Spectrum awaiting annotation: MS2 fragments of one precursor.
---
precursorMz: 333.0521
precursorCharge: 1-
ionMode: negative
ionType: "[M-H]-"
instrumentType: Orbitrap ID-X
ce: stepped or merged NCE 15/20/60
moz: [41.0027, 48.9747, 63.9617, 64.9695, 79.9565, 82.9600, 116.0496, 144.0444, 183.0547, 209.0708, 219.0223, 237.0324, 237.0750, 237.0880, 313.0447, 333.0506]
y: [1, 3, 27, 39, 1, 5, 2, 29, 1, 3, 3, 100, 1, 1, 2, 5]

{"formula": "C13H13F3N2O3S", "smiles": "O=S(=O)(CCC(F)(F)F)NCc1cncc(-c2ccco2)c1"}
